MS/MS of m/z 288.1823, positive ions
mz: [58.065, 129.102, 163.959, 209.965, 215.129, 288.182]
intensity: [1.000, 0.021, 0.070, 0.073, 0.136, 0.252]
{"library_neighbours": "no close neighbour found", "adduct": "[M+H]+", "formula": "C15H21N5O", "fragments": "215.129 C12H15N4+, 58.065 C3H8N+", "rdbe": "8", "groups": "amide; tertiary amine; aniline nitrogen; benzene ring; piperazine; imidazole", "smiles": "CN(C)CC(=O)N1CCN(c2cccc3[nH]cnc23)CC1", "instrument": "Orbitrap ID-X", "collision_energy": "NCE 20%"}
